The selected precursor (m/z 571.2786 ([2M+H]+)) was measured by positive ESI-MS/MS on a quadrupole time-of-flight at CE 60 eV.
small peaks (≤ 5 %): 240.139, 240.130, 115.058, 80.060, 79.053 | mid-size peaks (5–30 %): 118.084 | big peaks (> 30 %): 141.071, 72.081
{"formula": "C17H19NO3", "precursor_ion": "C34H39N2O6+", "groups": "carboxylic acid; amide; benzene ring", "smiles": "CC(C)C(NC(=O)Cc1cccc2ccccc12)C(=O)O"}
